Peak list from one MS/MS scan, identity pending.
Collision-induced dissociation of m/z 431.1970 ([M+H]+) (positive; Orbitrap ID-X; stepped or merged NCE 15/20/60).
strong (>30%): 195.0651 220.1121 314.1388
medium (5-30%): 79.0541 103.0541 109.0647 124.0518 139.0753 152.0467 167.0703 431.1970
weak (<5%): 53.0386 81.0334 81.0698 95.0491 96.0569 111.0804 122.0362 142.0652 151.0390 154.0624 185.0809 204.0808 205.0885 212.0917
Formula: C26H26N2O4
Class: Organoheterocyclic compounds / Indoles and derivatives
Smiles: COc1cc(C(=O)NCC(c2ccccc2)c2c[nH]c3ccccc23)cc(OC)c1OC
